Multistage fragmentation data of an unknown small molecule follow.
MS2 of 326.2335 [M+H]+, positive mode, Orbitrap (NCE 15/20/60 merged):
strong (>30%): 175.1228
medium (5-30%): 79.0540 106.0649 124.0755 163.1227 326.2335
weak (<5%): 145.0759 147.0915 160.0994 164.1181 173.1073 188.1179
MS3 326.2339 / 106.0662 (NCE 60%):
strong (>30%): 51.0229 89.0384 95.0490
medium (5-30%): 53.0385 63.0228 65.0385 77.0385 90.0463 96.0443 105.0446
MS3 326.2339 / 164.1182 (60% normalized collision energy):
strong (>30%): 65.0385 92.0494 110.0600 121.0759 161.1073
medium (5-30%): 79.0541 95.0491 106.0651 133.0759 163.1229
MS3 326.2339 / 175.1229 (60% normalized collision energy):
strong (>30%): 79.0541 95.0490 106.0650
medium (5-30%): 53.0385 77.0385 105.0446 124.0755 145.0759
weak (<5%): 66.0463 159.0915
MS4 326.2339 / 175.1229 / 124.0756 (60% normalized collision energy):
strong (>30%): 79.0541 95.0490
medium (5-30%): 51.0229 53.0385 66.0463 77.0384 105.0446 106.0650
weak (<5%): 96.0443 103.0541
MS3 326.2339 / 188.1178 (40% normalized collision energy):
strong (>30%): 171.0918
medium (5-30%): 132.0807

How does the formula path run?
C19H28N5+, minus C10H14N2 gives C9H14N3+
C19H28N5+, minus C8H13N3 gives C11H15N2+
C19H28N5+, minus C8H14N2 gives C11H14N3+
formula	C19H27N5
smiles	Cc1ccc(CNc2nccc(C(C)(C)C)n2)c(N2CCCC2)n1
